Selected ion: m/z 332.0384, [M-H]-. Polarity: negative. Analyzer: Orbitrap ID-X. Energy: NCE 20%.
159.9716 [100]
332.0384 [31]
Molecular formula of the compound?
C13H17Cl2N3OS
Present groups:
tertiary amine, aniline nitrogen, benzene ring, morpholine, aryl chloride
SMILES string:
C1CN(CCNC(=S)Nc2ccc(Cl)c(Cl)c2)CCO1
